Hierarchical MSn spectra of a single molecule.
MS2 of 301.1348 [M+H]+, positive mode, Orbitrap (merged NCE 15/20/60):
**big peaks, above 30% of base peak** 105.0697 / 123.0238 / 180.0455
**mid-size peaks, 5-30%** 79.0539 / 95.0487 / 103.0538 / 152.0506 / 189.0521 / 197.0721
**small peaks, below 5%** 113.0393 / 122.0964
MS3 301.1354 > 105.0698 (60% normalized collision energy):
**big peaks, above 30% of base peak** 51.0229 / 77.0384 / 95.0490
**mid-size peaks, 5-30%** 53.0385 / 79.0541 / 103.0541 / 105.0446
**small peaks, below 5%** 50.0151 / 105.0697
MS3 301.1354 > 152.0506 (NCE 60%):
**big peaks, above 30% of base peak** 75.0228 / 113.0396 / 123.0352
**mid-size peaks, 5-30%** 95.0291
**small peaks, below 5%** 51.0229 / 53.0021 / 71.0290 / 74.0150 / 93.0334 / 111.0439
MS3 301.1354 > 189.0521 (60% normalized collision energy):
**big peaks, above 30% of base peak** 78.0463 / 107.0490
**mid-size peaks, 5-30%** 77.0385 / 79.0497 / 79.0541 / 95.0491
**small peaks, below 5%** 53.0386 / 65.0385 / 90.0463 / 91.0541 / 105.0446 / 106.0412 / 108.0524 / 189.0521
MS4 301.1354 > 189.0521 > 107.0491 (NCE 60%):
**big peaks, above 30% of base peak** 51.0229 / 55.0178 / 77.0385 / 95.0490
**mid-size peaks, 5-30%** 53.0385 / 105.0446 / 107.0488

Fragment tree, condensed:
C17H18FN2O2+ -(C9H9FN2O2)-> C8H9+
C17H18FN2O2+ -(C9H11NO)-> C8H7FNO+
formula: C17H17FN2O2
smiles: CC(NC(=O)CNC(=O)c1cccc(F)c1)c1ccccc1
